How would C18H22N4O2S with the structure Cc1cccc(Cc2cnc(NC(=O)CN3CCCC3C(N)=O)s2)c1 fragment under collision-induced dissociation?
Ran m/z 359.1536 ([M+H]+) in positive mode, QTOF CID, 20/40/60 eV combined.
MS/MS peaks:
Ion m/z;abundance
70.066;16
82.066;7
99.093;4
105.071;3
110.061;25
127.088;34
205.081;16
217.080;11
231.060;3
245.075;6
314.133;100
359.154;68
Collision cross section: 190.0
